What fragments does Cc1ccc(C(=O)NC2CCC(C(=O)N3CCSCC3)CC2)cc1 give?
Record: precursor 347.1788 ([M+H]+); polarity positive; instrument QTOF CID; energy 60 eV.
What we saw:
# large (> 30 %)
91.0549 [C7H7+], 119.0496 [C8H7O+]
# medium (5–30 %)
81.0705 [C6H9+]
# small (≤ 5 %)
104.0535 [C4H10NS+], 79.0547 [C6H7+]
